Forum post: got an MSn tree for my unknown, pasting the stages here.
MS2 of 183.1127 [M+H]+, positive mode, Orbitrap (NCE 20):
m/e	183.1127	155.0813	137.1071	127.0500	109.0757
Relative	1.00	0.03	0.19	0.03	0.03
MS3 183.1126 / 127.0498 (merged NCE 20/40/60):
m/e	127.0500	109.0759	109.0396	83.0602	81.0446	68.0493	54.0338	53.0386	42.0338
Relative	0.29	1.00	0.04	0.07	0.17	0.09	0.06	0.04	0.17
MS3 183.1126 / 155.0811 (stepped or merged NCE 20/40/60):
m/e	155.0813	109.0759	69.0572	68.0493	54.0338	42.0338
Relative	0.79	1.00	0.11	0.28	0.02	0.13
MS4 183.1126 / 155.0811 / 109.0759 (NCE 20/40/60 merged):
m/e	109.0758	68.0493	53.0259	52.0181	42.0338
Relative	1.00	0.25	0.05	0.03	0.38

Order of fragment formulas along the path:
C9H15N2O2+, minus C4H8 gives C5H7N2O2+
C9H15N2O2+, minus C2H4 gives C7H11N2O2+, minus CH2O2 gives C6H9N2+
FORMULA: C9H14N2O2
SMILES: CCn1nc(C)c(CC(=O)O)c1C
